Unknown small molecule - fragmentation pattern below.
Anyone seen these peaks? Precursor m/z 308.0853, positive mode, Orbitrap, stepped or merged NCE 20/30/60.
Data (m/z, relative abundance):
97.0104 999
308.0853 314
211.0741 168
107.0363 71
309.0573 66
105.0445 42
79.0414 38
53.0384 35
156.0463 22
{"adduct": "[M+H]+", "formula": "C17H13N3OS", "smiles": "c1cncc(-c2nc3cc(NCc4cccs4)ccc3o2)c1"}
